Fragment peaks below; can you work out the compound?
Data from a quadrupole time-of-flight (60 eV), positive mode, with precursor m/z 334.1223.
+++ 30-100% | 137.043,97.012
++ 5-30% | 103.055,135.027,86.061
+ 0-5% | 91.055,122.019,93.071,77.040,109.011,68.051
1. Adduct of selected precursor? [M+H]+
2. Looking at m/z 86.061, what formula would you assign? C4H8NO+
3. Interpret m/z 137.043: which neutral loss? C8H11N3O3
4. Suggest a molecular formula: C16H19N3O3S
5. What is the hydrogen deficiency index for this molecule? 9
6. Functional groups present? amide; alcohol; pyrrolidine; thiophene
7. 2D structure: Cc1noc(C2CC(O)CN2C(=O)C2CCCc3sccc32)n1
